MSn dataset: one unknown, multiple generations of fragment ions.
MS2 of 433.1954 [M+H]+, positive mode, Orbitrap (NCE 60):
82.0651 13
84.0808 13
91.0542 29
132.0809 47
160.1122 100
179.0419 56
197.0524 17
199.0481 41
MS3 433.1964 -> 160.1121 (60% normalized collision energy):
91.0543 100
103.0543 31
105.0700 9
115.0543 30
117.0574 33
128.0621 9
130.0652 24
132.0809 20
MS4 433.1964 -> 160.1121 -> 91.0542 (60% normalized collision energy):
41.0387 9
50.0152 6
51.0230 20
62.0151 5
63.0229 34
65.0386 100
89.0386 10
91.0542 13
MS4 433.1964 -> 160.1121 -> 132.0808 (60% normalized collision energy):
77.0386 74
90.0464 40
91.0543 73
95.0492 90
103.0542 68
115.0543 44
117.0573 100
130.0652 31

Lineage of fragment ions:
C21H24F3N6O+ -(C10H10F3N5O)-> C11H14N+ -(C4H7N)-> C7H7+
C21H24F3N6O+ -(C10H10F3N5O)-> C11H14N+ -(C2H4)-> C9H10N+
Question: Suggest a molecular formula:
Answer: C21H23F3N6O
Question: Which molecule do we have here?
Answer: Vofopitant
Question: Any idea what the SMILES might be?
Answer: COc1ccc(-n2nnnc2C(F)(F)F)cc1CNC1CCCNC1c1ccccc1
